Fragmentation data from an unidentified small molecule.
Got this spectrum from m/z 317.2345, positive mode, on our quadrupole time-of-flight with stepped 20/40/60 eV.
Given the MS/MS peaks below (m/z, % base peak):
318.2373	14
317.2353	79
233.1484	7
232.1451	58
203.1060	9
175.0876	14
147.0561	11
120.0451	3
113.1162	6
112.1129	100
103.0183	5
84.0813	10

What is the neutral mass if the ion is [M+H]+? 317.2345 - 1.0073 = 316.2272 Da.
Note: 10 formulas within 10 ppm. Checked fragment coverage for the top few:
C15H29FN4O2 -0.7 ppm, 46%
C16H33N2O2P -2.3 ppm, 46%
C18H28N4O +2.9 ppm, 89%
C11H25FN10 +7.8 ppm, 46%
C11H25FN10 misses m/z 175.0876; C18H28N4O gets it as C10H11N2O+.
Fragment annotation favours C18H28N4O, with a +2.9 ppm error and RDBE of 7.
The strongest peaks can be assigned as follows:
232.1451 C13H18N3O+, loss of piperidine (C5H11N)
203.1060 C11H13N3O+, loss of C7H16N
175.0876 C10H11N2O+, loss of C8H18N2
147.0561 C8H7N2O+, loss of C10H22N2
112.1129 C7H14N+, loss of C11H15N3O
103.0183 C7H3O+, loss of C11H26N4
84.0813 C5H10N+, loss of C13H19N3O; tetrahydropyridinium (piperidine type)
The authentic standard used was 4-{4-[2-(piperidin-1-yl)ethyl]piperazin-1-yl}benzamide, C18H28N4O, SMILES NC(=O)c1ccc(N2CCN(CCN3CCCCC3)CC2)cc1.
